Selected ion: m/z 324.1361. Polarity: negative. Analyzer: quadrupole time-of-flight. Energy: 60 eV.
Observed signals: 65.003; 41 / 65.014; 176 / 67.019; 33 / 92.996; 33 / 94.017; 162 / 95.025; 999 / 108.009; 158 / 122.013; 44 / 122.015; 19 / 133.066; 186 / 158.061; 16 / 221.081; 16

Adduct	[M-H]-
Formula	C18H19N3O3
Name	N-[2-methyl-1-(3-methyl-1-benzofuran-2-yl)propyl]-6-oxo-1,6-dihydropyridazine-3-carboxamide
Smiles	Cc1c(C(NC(=O)c2ccc(=O)[nH]n2)C(C)C)oc2ccccc12
